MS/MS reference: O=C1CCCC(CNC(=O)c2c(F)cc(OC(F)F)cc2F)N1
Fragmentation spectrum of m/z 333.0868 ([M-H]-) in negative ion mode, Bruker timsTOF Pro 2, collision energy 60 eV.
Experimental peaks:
89.0035:100 90.9995:7[C6F-] 109.0096:67[C6H2FO-] 111.0066:12 118.9934:8 139.0007:26 159.0065:31[C7H2F3O-] 179.0135:15
CCS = 178.7
